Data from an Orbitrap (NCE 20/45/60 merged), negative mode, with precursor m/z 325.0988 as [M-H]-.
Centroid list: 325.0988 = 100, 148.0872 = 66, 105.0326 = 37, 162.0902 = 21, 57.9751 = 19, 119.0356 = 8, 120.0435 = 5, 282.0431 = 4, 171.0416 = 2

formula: C14H14N8S
smiles: CC(C)Cc1cc(-c2nn3c(-c4cnccn4)nnc3s2)n[nH]1
